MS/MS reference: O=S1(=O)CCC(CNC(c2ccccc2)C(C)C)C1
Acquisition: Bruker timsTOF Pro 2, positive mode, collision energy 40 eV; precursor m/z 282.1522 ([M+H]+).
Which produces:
91.0546 1000 = C7H7+ / 105.0705 67 = C8H9+ / 133.0325 146 = C5H9O2S+ / 133.1019 51 = C10H13+
150.0588 35 = C5H12NO2S+
